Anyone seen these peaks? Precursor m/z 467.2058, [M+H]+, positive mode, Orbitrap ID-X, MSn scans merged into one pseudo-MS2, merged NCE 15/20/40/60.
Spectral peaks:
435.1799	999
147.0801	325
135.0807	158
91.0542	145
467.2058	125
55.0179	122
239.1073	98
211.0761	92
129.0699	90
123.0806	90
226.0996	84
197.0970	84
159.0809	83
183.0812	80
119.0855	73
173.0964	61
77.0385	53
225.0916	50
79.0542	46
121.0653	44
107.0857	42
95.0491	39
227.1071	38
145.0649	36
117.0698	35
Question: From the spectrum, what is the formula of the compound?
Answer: C27H30O7
Question: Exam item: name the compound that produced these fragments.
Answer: Nimbolide
Question: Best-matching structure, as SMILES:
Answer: COC(=O)CC1C2(C)C3=C(C)C(c4ccoc4)CC3OC2C2OC(=O)C3(C)C=CC(=O)C1(C)C23
Question: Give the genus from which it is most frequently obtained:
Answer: Azadirachta
